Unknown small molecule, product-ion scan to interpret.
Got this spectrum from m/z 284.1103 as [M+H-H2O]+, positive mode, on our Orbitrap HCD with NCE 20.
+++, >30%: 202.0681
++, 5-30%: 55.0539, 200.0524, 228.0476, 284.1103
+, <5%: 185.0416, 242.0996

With [M+H-H2O]+ as the ion type, we get M = 284.1103 + 17.0033 = 301.1136.
Mass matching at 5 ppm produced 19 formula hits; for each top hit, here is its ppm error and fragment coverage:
C17H19NO2S -0.2 ppm, 100%
C11H18F3NO5 -0.4 ppm, 100%
C9H15N7O5 +0.4 ppm, 100%
C7H17F2N7O2S +1.1 ppm, 100%
C9H23N3O4S2 +2.0 ppm, 100%
Coverage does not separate C17H19NO2S from C9H15N7O5; the formula is C17H19NO2S (-0.2 ppm, RDBE 9).
The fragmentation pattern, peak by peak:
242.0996 C15H16NS+, loss of C2H2O
228.0476 C13H10NOS+, loss of C4H8
202.0681 C12H12NS+, loss of C5H6O
200.0524 C12H10NS+, loss of C5H8O
185.0416 C12H9S+, loss of C5H9NO
55.0539 C4H7+, loss of C13H11NOS
Fragment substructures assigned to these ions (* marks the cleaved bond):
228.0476 *C(=O)NCC(*)c1ccc(-c2cccs2)cc1
202.0681 *NCC(*)c1ccc(-c2cccs2)cc1
200.0524 *NCC(*)c1ccc(-c2cccs2)cc1
185.0416 *CC(*)c1ccc(-c2cccs2)cc1
The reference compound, O=C(CC1CC1)NCC(O)c1ccc(-c2cccs2)cc1, has the formula C17H19NO2S.
